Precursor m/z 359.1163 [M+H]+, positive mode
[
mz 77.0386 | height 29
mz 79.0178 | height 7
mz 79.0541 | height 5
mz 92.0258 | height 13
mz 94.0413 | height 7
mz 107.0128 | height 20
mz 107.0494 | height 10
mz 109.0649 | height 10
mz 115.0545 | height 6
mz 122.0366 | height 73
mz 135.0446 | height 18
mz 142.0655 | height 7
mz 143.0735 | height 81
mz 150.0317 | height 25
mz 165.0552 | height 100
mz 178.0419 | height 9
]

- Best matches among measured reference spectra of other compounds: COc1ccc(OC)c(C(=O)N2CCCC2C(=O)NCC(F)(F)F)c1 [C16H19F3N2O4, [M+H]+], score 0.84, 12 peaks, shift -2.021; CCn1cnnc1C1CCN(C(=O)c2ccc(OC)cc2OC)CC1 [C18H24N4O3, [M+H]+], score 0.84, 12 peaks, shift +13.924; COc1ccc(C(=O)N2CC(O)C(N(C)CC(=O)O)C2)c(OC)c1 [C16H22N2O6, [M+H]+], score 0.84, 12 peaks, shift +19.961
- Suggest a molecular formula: C19H19ClN2O3
- What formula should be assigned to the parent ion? C19H20ClN2O3+
- Major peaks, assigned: 165.0552 C9H9O3+; 143.0735 C10H9N+; 77.0386 C6H5+
- Inferred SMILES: COc1ccc(C(=O)NCCc2c[nH]c3c(Cl)cccc23)c(OC)c1
- Which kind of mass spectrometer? Bruker timsTOF Pro 2
- Energy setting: 60 eV
- Collision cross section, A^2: 180.9
